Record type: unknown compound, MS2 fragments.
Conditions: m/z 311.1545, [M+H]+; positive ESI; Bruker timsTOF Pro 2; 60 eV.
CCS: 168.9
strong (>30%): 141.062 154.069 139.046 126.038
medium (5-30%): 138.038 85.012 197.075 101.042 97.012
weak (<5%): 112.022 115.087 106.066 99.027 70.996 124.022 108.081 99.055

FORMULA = C14H22N4O2S
NAME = 3-acetamido-N-[2-(4-ethyl-5-methyl-1,3-thiazol-2-yl)ethyl]azetidine-1-carboxamide
SMILES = CCc1nc(CCNC(=O)N2CC(NC(C)=O)C2)sc1C
